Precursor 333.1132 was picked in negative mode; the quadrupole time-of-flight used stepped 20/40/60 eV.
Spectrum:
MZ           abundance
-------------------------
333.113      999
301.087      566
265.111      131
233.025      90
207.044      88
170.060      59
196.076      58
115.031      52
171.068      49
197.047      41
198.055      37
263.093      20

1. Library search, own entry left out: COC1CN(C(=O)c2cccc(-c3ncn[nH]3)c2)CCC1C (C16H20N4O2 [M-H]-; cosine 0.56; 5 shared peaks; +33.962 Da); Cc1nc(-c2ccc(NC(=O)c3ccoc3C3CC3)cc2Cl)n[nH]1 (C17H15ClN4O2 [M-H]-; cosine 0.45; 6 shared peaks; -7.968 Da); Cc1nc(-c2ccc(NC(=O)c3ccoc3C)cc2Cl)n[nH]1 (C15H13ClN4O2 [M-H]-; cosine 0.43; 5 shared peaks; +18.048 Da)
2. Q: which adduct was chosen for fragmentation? [M-H]-
3. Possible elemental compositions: C13H20ClFN4O3 (-1.0 ppm), C13H22N2O6S (+1.9 ppm), C16H19ClN4O2 (+2.5 ppm), C15H24Cl2N2O2 (-3.0 ppm), C13H25ClF2O3S (+7.1 ppm); 76 CHNOPSFCl formulas within 10 ppm
4. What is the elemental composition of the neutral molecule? C16H19ClN4O2
5. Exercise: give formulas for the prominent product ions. 301.087 C15H14ClN4O-; 233.025 C10H6ClN4O-; 207.044 C9H8ClN4-
6. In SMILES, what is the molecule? COCCC1(C(=O)Nc2ccc(-c3n[nH]c(C)n3)c(Cl)c2)CC1
7. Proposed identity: N-[3-chloro-4-(5-methyl-1H-1,2,4-triazol-3-yl)phenyl]-1-(2-methoxyethyl)cyclopropane-1-carboxamide
